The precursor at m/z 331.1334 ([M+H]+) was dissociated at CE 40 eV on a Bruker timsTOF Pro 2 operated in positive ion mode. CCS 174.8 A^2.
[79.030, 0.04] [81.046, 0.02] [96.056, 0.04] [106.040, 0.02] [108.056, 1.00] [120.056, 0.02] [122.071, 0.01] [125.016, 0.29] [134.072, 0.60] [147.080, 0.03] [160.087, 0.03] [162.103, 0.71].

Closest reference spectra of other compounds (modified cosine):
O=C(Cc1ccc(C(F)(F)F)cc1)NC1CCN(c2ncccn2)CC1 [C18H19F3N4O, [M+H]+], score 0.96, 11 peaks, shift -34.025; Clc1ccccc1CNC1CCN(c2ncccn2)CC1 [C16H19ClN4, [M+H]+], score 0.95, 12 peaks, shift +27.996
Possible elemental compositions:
C17H19ClN4O (+4.2 ppm), C12H16F6N4 (-5.4 ppm), C14H23ClN4OS (-6.0 ppm), C20H17F3O (+9.0 ppm), C13H25F2O3PS (+9.4 ppm); 62 CHNOPSFCl formulas within 10 ppm
Which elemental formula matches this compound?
C17H19ClN4O
Determine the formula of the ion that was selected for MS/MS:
C17H20ClN4O+
Which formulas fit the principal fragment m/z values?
162.103 C9H12N3+, 160.087 C9H10N3+, 134.072 C7H8N3+, 125.016 C7H6Cl+, 108.056 C5H6N3+, 96.056 C4H6N3+
What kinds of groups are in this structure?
amide; benzene ring; piperidine; pyrimidine; aryl chloride
Identify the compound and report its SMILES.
O=C(Cc1ccc(Cl)cc1)NC1CCN(c2ncccn2)CC1
